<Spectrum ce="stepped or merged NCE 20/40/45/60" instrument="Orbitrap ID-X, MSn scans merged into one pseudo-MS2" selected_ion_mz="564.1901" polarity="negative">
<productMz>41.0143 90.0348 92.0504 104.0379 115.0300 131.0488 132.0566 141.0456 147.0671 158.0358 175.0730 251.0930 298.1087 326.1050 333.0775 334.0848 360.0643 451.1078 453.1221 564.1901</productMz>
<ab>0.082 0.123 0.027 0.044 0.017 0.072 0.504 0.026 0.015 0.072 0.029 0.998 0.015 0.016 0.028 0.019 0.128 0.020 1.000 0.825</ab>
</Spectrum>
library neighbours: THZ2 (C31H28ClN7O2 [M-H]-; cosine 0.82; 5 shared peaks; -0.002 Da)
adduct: [M-H]-
formula: C31H28ClN7O2
precursor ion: C31H27ClN7O2-
fragments: 453.1221 C25H18ClN6O-, 104.0379 C6H4N2-, 90.0348 C6H4N-
smiles: c1cc(NC(=O)C=CCN(C)C)ccc1C(=O)Nc1cccc(Nc2ncc(Cl)c(-c3c[nH]c4ccccc34)n2)c1
name: THZ1
